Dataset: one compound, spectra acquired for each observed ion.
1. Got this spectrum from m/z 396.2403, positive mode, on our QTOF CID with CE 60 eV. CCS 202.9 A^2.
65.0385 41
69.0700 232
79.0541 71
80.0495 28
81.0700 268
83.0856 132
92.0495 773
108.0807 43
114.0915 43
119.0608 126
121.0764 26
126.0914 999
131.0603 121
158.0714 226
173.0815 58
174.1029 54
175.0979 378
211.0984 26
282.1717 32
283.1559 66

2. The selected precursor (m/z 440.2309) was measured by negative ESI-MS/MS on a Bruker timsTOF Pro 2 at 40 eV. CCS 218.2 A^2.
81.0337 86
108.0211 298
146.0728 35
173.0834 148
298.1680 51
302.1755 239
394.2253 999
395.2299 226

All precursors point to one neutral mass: 395.2330 from 396.2403 as [M+H]+; 395.2327 from 440.2309 as [M+HCOO]-.
What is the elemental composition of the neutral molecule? C22H29N5O2. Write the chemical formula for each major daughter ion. from the [M+H]+ precursor, 175.0979 C9H11N4+, 126.0914 C7H12NO+, 92.0495 C6H6N+, 81.0700 C6H9+, 69.0700 C5H9+. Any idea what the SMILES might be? C1CCCC1C(=O)NC1CCC(C(=O)Nc2cnn(Cc3ccccn3)c2)CC1. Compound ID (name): 4-cyclopentaneamido-N-{1-[(pyridin-2-yl)methyl]-1H-pyrazol-4-yl}cyclohexane-1-carboxamide.
